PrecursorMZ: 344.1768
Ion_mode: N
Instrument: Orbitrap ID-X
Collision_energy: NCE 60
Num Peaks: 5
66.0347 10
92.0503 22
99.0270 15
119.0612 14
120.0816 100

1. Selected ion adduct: [M-H]-
2. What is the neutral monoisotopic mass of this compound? 345.1841
3. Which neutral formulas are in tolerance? C22H23N3O (-0.1 ppm), C14H25ClFN7 (-0.9 ppm), C10H26F2N7O2P (-3.7 ppm); 19 CHNOPSFCl formulas within 5 ppm
4. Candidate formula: C22H23N3O
5. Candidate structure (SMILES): Cc1ccc(NC(=O)N2CCn3cccc3C2c2ccccc2)cc1C
